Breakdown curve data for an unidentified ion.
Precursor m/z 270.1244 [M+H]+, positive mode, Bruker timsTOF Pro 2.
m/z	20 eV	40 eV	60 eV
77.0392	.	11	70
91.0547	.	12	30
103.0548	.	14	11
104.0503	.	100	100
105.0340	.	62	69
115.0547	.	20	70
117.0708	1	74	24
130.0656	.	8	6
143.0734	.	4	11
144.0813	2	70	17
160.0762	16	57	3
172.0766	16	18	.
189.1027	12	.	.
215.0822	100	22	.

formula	C15H15N3O2
smiles	C#CCNC(=O)NCCc1coc(-c2ccccc2)n1
name	1-[2-(2-phenyl-1,3-oxazol-4-yl)ethyl]-3-(prop-2-yn-1-yl)urea
